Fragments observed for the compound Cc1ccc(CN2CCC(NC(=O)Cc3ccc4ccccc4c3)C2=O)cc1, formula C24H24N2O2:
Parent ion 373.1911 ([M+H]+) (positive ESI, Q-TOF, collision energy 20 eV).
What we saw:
101.0709 35 C4H9N2O+
105.0703 176 C8H9+
141.0699 23 C11H9+
189.1146 25 C12H15NO+
205.1342 999 C12H17N2O+
355.1800 93 C24H23N2O+
373.1910 257 C24H25N2O2+
